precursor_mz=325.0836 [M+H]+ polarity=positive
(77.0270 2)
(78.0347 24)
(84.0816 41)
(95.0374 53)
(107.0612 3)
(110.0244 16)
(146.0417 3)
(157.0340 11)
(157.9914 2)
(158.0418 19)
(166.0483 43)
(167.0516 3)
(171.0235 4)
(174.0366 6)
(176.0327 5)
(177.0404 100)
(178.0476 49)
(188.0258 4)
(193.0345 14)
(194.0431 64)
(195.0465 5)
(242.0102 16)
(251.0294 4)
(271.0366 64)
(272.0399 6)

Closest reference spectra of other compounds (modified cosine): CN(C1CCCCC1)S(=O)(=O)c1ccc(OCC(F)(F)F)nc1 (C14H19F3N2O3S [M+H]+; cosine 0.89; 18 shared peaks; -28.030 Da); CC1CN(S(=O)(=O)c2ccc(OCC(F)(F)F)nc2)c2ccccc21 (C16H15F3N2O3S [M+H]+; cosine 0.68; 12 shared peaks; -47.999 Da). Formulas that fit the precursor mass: C14H13FN2O6 (+1.7 ppm), C12H15F3N2O3S (+2.4 ppm), C9H17ClN6O3S (-2.5 ppm), C7H13F5N6OS (-8.8 ppm); 86 CHNOPSFCl formulas within 10 ppm. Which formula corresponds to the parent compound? C12H15F3N2O3S. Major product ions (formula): 271.0366 C8H10F3N2O3S+; 242.0102 C7H7F3NO3S+; 84.0816 C5H10N+. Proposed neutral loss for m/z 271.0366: C4H6. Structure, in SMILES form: CN(C1CCC1)S(=O)(=O)c1ccc(OCC(F)(F)F)nc1. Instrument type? Bruker timsTOF Pro 2. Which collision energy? 40 eV. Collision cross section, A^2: 169.8.
